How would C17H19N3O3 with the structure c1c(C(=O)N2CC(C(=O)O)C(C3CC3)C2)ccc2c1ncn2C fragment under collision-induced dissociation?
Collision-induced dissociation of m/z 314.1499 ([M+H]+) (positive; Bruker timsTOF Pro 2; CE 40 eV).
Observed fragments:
strong (>30%): 159.056 314.151
medium (5-30%): 131.061 228.114 132.069 161.072
Ion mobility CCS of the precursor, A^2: 182.1
